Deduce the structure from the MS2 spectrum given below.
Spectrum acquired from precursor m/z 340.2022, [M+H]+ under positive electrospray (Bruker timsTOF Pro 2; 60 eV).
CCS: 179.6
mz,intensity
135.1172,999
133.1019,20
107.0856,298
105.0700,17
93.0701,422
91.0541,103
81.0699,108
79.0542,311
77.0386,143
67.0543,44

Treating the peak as [M+H]+ leaves a neutral of 340.2022 - 1.0073 = 339.1949 Da.
29 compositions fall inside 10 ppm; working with C20H25N3O2 (+0.7 ppm; RDBE 10).
Peak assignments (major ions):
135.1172 C10H15+, loss of C10H11N3O2
107.0856 C8H11+, loss of C12H15N3O2
93.0701 C7H9+, loss of C13H17N3O2
81.0699 C6H9+, loss of C14H17N3O2
79.0542 C6H7+, loss of C14H19N3O2
Give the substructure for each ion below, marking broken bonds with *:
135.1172 *C12CC3CC(CC(C3)C1)C2
Final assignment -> N-(adamantan-1-yl)-N-(2-cyanoethyl)-4-methoxypyridine-2-carboxamide, C20H25N3O2, COc1ccnc(C(=O)N(CCC#N)C23CC4CC(CC(C4)C2)C3)c1
